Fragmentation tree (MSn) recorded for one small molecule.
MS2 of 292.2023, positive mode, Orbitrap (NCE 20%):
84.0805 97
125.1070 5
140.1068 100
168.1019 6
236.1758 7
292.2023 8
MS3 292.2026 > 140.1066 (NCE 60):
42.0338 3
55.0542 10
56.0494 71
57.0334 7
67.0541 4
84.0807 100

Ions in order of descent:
C16H26N3O2+ -(C8H12N2O)-> C8H14NO+
Adduct: [M+H]+
Formula: C16H25N3O2
Smiles: CCC(=O)N1CCCCC1c1nc(C2CCCCC2)no1
